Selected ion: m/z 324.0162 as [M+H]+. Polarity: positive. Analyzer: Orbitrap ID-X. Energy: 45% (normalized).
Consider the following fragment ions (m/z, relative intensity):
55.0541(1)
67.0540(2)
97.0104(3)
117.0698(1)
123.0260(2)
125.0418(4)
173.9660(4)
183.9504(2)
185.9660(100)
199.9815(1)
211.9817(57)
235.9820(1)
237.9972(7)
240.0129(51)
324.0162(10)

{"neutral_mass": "323.0092", "precursor_ion": "C13H15BrN3S+", "fragments": "240.0129 C9H11BrN3+, 237.9972 C9H9BrN3+, 211.9817 C7H7BrN3+, 185.9660 C5H5BrN3+, 173.9660 C4H5BrN3+, 125.0418 C7H9S+", "formula": "C13H14BrN3S", "rdbe": "8", "groups": "aniline nitrogen; piperidine; thiophene; pyrimidine; aryl bromide", "smiles": "Brc1cnc(N2CCC(c3ccsc3)CC2)nc1"}
